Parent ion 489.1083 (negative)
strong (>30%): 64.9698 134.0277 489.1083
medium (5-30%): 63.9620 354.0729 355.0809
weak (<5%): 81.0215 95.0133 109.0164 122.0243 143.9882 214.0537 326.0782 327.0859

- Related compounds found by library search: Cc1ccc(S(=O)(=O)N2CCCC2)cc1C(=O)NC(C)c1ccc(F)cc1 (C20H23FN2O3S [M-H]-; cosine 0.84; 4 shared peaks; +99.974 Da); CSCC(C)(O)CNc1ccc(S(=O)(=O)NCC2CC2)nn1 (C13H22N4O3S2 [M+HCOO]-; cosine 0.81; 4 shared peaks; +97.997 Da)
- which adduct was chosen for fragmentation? [M-H]-
- Candidate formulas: C30H16F6 (-0.1 ppm), C19H20Cl2N10O2 (+1.6 ppm), C24H21F3N2O4S (-3.7 ppm), C18H29Cl2F5O3S (+4.3 ppm), C13H20F6N4O9 (+4.3 ppm); 245 CHNOPSFCl formulas within 5 ppm
- Formula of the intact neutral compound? C24H21F3N2O4S
- For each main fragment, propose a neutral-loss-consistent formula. 134.0277 C4H8NO2S-; 64.9698 HO2S-; 63.9620 O2S-
- Report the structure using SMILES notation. O=C(Cn1cc(S(=O)(=O)N2CCCC2)ccc1=O)c1ccc(-c2cccc(C(F)(F)F)c2)cc1
- Which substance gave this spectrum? TBOPP
- MS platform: Orbitrap ID-X
- Energy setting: stepped or merged NCE 20/45/60
